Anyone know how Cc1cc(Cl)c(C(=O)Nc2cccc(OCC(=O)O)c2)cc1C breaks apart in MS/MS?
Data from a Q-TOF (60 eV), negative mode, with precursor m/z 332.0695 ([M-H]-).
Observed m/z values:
moz = { 134.025,144.045,180.045,208.075,209.083,209.088,210.092,223.063,236.070,237.079,238.088 };
ab = { 70,2,4,7,25,12,33,19,4,46,100 };
assignment = ["C7H4NO2-","C9H6NO-","","","","","C14H12NO-","C14H9NO2-","","C15H11NO2-","C15H12NO2-"]
